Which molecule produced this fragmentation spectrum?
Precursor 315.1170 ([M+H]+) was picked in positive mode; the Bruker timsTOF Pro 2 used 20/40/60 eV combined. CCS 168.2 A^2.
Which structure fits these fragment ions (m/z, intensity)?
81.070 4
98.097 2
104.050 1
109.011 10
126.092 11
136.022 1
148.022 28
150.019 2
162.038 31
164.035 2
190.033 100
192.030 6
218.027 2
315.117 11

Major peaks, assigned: 190.033 C10H8NOS+, 162.038 C9H8NS+, 148.022 C8H6NS+, 126.092 C7H12NO+, 109.011 C6H5S+
The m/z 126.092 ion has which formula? C7H12NO+
What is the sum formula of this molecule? C17H18N2O2S
Which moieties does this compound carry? amide; lactam; thioether; benzene ring; piperidine; pyrrolidine
Compound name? 6-{2-azabicyclo[2.2.1]heptane-2-carbonyl}-7-thia-2-azatricyclo[6.4.0.0,2,6]dodeca-1(12),8,10-trien-3-one
SMILES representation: C12CCC(C1)N(C(=O)C13CCC(=O)N1c1ccccc1S3)C2
